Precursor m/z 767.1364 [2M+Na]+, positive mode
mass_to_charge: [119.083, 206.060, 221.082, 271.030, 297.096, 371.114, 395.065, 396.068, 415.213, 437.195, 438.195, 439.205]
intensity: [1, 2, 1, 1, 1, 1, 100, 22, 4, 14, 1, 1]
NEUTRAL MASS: 372.0755
FORMULA: C16H15F3N2O3S
GROUPS: sulfonamide, benzene ring, pyridine, morpholine, trifluoromethyl
SMILES: O=S(=O)(c1cccnc1C(F)(F)F)N1CCOCC1c1ccccc1
NAME: 3-phenyl-4-{[2-(trifluoromethyl)pyridin-3-yl]sulfonyl}morpholine
INSTRUMENT: Bruker timsTOF Pro 2
COLLISION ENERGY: stepped 20/40/60 eV
CCS: 249.2
